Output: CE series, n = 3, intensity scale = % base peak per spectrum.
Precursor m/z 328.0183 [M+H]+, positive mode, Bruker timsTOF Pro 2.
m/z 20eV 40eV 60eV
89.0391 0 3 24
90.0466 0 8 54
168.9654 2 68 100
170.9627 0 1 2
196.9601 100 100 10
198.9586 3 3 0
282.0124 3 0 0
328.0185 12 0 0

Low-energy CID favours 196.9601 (C8H6BrO+), whereas high-energy CID favours 168.9654 (C7H6Br+).
Interpreted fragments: 196.9601 C8H6BrO+, 168.9654 C7H6Br+, 90.0466 C7H6+, 89.0391 C7H5+
Candidate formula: C13H14BrNO4
What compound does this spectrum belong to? 4-(5-bromo-2-methylbenzoyl)morpholine-2-carboxylic acid
Annotation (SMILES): Cc1ccc(Br)cc1C(=O)N1CCOC(C(=O)O)C1
